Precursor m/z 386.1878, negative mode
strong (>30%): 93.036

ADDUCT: [M-H]-
FORMULA: C24H25N3O2
PRECURSOR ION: C24H24N3O2-
FRAGMENTS: 93.036 C6H5O-
SMILES: O=C(NCC1CCN(c2ccncc2)CC1)c1cccc(Oc2ccccc2)c1
NAME: 3-phenoxy-N-{[1-(pyridin-4-yl)piperidin-4-yl]methyl}benzamide
INSTRUMENT: Bruker timsTOF Pro 2
COLLISION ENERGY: 60 eV
CCS: 207.6
